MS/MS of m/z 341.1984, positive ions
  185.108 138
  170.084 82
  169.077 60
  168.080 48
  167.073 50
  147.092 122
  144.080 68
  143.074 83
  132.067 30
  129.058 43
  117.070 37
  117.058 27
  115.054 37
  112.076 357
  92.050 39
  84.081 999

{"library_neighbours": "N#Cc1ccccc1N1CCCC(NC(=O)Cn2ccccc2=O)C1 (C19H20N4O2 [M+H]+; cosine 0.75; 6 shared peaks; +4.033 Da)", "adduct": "[M+H]+", "formula": "C19H24N4O2", "fragments": "185.108 C12H13N2+, 170.084 C11H10N2+, 169.077 C11H9N2+, 168.080 C12H10N+, 167.073 C12H9N+, 147.092 C9H11N2+, 112.076 C6H10NO+, 84.081 C5H10N+", "groups": "amide; lactam; benzene ring; pyrazole", "smiles": "Cc1cc(C)n(-c2ccccc2CNC(=O)CN2CCCCC2=O)n1", "instrument": "Bruker timsTOF Pro 2", "collision_energy": "60 eV", "ccs": "176.7"}
